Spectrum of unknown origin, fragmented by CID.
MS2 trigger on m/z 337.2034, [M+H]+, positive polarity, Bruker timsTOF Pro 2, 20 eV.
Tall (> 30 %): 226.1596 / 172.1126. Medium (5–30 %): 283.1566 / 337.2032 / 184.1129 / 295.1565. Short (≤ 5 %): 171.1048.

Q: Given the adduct [M+H]+, what is the neutral mass? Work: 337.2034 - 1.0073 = 336.1961 Da.
At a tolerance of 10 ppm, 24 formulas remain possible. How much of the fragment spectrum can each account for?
C17H25FN4O2 -0.1 ppm, 87%
C20H24N4O +3.3 ppm, 100%
C10H22F2N10O +4.5 ppm, 90%
C13H21FN10 +7.9 ppm, 87%
Selected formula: C20H24N4O (error +3.3 ppm, RDBE 11).
Fragment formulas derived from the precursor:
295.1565 C17H19N4O+, loss of C3H6
283.1566 C16H19N4O+, loss of C4H6
172.1126 C12H14N+, loss of C8H11N3O
Confirmed: c1c(C)ccc2c(CCNC(=O)c3ccnn3C3CCC3)cn(C)c12 (C20H24N4O).
